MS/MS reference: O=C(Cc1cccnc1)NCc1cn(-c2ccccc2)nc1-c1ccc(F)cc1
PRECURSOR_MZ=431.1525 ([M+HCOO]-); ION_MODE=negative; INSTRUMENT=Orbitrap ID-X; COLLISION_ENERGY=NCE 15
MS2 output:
+++, above 30% of base peak: m/z 44.9976; 385.1470 [C23H18FN4O-]
+, below 5%: m/z 92.0500 [C6H6N-]; 292.0891 [C17H11FN3O-]
